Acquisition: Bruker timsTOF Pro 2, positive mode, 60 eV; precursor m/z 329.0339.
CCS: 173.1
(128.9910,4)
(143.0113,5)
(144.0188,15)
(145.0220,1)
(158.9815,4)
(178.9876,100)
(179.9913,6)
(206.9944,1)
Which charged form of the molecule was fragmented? [M+H]+
Formulas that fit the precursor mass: C11H12ClF3N2O2S (+1.9 ppm), C11H14F2O5S2 (+4.7 ppm), C13H11F2N2O2PS (+5.9 ppm), C11H9ClF4N2O3 (+8.7 ppm), C10H18ClN2O2PS2 (+9.3 ppm); 108 CHNOPSFCl formulas within 10 ppm
Identify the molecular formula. C11H12ClF3N2O2S
Top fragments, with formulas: 178.9876 C7H3ClF3+, 143.0113 C7H2F3+
Structure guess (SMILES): NC1CCN(S(=O)(=O)c2ccc(Cl)c(C(F)(F)F)c2)C1
